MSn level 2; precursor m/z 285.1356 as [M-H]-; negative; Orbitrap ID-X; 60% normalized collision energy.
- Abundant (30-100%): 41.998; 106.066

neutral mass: 286.1430
candidate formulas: C15H18N4O2 (-0.3 ppm), C12H22ClF3N2 (+1.8 ppm), C8H18N10S (-2.7 ppm), C10H21F3N4S (-3.6 ppm), C12H19FN4O3 (-4.3 ppm); 12 CHNOPSFCl formulas within 5 ppm
formula: C15H18N4O2
smiles: Cc1ccc(C(=O)NCC(=O)NCc2ccn(C)n2)cc1
